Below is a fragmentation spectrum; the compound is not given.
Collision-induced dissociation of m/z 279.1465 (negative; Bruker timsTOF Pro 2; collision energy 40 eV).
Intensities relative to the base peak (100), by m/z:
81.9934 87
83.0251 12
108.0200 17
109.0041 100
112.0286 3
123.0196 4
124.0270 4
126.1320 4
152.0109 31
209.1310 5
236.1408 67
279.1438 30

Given [M-H]-, one obtains M = 279.1465 + 1.0073 = 280.1538 Da.
At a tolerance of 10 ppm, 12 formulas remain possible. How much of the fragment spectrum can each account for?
C13H20N4O3 +0.8 ppm, 99%
C10H21FN4O4 -3.2 ppm, 26%
C8H21ClN8O +3.9 ppm, 93%
C11H25N2O4P -5.1 ppm, 35%
C12H25ClN2O3 -5.7 ppm, 31%
Fragment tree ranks C13H20N4O3 first (+0.8 ppm, RDBE 6).
Identify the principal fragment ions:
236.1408 C12H18N3O2-, loss of isocyanic acid (CHNO)
152.0109 C5H2N3O3-, loss of C8H17N
123.0196 C5H3N2O2-, loss of C8H16N2O
112.0286 C4H4N2O2-, loss of C9H15N2O
109.0041 C4HN2O2-, loss of C9H18N2O
108.0200 C4H2N3O-, loss of C9H17NO2
83.0251 C3H3N2O-, loss of C10H16N2O2
We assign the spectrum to 5-amino-6-[4-(propan-2-yl)piperidine-1-carbonyl]-1,2,3,4-tetrahydropyrimidine-2,4-dione, formula C13H20N4O3, SMILES CC(C)C1CCN(C(=O)c2[nH]c(=O)[nH]c(=O)c2N)CC1.
Isomers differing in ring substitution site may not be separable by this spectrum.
